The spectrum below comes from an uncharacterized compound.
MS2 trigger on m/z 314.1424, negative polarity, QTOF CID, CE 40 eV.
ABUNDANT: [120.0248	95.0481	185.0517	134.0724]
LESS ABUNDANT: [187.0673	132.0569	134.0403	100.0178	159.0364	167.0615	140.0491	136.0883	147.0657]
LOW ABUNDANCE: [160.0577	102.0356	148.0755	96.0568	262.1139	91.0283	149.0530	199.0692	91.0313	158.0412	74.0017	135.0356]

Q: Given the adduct [M-H]-, what is the neutral mass? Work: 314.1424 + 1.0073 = 315.1497 Da.
The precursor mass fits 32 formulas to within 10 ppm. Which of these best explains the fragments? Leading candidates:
C16H18FN5O +0.4 ppm, 98%
C9H26N5O3PS +0.9 ppm, 81%
C15H25NO4S -2.4 ppm, 80%
C14H23FN3O2P -4.8 ppm, 72%
C11H21N7O2S +6.1 ppm, 96%
The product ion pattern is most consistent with C16H18FN5O (mass error +0.4 ppm, RDBE 10).
Product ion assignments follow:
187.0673 C11H8FN2-, loss of C5H9N3O
185.0517 C11H6FN2-, loss of C5H11N3O
134.0724 C7H8N3-, loss of C9H9FN2O
120.0248 C7H3FN-, loss of C9H14N4O
95.0481 C6H7O-, loss of C10H10FN5
Substructures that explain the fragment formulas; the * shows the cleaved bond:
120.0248 *c1ccc(C#N)c(F)c1
Our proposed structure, COC1CC(c2nc(C)n[nH]2)N(Cc2ccc(C#N)c(F)c2)C1, matches the formula C16H18FN5O.
